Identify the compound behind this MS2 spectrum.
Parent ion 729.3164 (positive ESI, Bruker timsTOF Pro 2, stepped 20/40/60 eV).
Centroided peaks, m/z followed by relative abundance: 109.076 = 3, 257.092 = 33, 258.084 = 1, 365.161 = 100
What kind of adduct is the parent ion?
[2M+H]+
Exact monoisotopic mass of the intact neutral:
364.1535
Elemental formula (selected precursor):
C40H41N8O6+
Peak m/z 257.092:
C14H13N2O3+
Predicted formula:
C20H20N4O3
Note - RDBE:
13
Which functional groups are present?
methoxy; urea; benzene ring; pyridine
Q: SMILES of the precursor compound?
COc1cc(C)ccc1Oc1ccc(NC(=O)NCc2cccnc2)cn1
